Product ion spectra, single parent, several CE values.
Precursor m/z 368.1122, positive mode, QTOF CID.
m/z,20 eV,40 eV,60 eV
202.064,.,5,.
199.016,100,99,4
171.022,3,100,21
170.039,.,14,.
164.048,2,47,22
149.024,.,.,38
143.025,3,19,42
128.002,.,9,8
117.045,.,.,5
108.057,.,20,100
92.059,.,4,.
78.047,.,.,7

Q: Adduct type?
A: [M+H]+
Q: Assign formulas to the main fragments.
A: 199.016 C9H8ClO3+; 171.022 C8H8ClO2+; 149.024 C8H5O3+; 143.025 C7H8ClO+
Q: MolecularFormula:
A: C15H18ClN5O4
Q: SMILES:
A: COc1ccc(C(NC(=O)c2nnn(C(C)(C)C)n2)C(=O)O)cc1Cl
